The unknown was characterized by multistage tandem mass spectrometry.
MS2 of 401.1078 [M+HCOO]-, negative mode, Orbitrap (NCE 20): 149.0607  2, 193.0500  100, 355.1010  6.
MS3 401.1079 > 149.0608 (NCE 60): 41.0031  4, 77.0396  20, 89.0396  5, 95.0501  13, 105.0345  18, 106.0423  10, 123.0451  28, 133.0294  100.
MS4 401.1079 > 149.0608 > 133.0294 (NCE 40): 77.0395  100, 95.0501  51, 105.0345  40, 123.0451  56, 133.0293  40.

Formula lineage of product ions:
C17H21O11- -(C8H12O9)-> C9H9O2- -(CH4)-> C8H5O2-
FORMULA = C16H20O9
CLASS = Carbohydrates and carbohydrate conjugates
SMILES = COc1ccc(C=CC(=O)O)c(OC2OC(CO)C(O)C(O)C2O)c1
NAME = 2-beta-D-Glucopyranosyloxy-4-methoxy-cis-cinnamic acid
